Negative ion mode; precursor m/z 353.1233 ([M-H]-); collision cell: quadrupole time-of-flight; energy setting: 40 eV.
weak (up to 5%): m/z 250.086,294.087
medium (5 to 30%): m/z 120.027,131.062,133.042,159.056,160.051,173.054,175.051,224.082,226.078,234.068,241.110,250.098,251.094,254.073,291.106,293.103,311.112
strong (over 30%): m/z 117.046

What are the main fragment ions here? 311.112 C14H14F3N4O-; 291.106 C14H13F2N4O-; 131.062 C8H7N2-; 120.027 C4H4F2NO-; 117.046 C7H5N2-. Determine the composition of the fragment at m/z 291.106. C14H13F2N4O-. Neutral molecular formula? C16H17F3N4O2. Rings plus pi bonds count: 9. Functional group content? amide, nitrile, pyridine, piperidine, trifluoromethyl. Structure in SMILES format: CC(=O)N1CC(NC(=O)c2ccc(C#N)c(C)n2)CCC1C(F)(F)F.
